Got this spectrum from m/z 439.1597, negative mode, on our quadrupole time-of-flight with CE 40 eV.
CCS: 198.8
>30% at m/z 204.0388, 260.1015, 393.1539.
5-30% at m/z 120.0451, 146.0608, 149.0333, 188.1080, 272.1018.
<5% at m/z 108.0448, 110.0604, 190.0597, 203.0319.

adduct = [M+HCOO]-
neutral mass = 394.1617
precursor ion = C20H22F3N4O4-
fragments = 393.1539 C19H20F3N4O2-, 272.1018 C12H13F3N3O-, 260.1015 C11H13F3N3O-, 204.0388 C7H5F3N3O-, 188.1080 C12H14NO-
neutral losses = CH2O2 (formic acid from the adduct) to 393.1539
formula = C19H21F3N4O2
rdbe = 10
groups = amide, benzene ring, piperidine, pyrazole, trifluoromethyl
smiles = Cn1cc(CNC(=O)C2CCCN(C(=O)c3ccccc3)C2)c(C(F)(F)F)n1
